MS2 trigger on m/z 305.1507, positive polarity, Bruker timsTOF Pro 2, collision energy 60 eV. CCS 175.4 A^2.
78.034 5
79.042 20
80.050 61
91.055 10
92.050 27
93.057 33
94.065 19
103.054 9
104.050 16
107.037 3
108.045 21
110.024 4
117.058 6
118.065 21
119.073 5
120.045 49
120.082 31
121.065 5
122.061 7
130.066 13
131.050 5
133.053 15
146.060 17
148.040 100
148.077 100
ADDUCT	[M+H]+
FORMULA	C16H20N2O4
SMILES	O=C(NCC1(C(=O)O)CCC1)C1CCOC1c1ccncc1
